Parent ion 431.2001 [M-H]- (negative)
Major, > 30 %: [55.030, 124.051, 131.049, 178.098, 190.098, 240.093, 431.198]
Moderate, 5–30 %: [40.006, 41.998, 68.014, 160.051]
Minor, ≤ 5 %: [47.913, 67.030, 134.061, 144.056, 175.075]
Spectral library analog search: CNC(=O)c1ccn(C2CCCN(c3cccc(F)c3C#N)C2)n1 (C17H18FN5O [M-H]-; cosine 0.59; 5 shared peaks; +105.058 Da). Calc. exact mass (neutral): 432.2074. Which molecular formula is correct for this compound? C24H25FN6O. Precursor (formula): C24H24FN6O-. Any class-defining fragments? 41.998 = cyanate. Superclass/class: Organoheterocyclic compounds / Benzimidazoles. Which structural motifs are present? benzene ring, piperidine, imidazole, pyrimidine, aryl fluoride. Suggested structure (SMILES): CN(c1nccc(=O)[nH]1)C1CCN(c2nc3ccccc3n2Cc2ccc(F)cc2)CC1. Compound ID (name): Mizolastine. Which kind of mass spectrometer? Orbitrap ID-X, MSn scans merged into one pseudo-MS2. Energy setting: merged NCE 20/30/40/60.
